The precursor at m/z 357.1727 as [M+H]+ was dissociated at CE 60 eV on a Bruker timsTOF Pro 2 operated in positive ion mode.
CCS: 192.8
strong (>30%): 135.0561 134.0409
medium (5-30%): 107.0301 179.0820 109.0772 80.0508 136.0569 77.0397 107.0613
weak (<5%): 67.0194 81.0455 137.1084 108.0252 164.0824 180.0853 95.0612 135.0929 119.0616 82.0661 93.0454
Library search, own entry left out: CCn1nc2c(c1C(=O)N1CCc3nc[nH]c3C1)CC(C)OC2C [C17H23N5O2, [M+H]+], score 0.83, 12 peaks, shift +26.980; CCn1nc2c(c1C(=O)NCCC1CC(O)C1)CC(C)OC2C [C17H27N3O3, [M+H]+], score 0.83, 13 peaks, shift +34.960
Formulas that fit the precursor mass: C20H25N2O2P (+0.2 ppm), C11H23ClF2N8O (+0.8 ppm), C19H21FN4O2 (+1.6 ppm), C11H28N6O3S2 (-2.8 ppm), C18H25FO6 (+5.4 ppm); 63 CHNOPSFCl formulas within 10 ppm
Determine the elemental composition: C19H21FN4O2
How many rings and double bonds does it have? 11
Elucidated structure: CCn1nc2c(c1C(=O)NCc1ccc(C#N)cc1F)CC(C)OC2C
